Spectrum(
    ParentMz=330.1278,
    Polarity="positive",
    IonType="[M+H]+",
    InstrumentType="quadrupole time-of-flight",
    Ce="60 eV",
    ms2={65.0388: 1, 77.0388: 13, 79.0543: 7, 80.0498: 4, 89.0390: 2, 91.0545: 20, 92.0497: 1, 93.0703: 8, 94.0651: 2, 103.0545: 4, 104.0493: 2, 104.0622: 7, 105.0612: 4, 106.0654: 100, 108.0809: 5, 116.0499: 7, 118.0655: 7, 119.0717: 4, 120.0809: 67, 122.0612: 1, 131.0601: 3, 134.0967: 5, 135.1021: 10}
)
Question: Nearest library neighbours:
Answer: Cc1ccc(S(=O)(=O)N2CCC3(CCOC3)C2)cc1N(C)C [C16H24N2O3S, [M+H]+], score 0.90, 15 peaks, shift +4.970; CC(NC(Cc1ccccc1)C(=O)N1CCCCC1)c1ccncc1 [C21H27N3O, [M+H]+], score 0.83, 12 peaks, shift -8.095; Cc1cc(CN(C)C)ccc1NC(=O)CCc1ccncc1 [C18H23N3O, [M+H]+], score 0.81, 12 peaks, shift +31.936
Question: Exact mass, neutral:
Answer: 329.1198
Question: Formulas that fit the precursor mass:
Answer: C17H16F5N (+0.7 ppm), C12H14F3N7O (-2.0 ppm), C17H19N3O2S (+2.2 ppm), C13H19N3O7 (-5.4 ppm), C13H25ClFNO3S (-6.8 ppm); 54 CHNOPSFCl formulas within 10 ppm
Question: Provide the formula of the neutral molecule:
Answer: C17H19N3O2S
Question: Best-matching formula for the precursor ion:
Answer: C17H20N3O2S+
Question: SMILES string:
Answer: Cc1ccc(S(=O)(=O)NCc2cccc(C#N)c2)cc1N(C)C
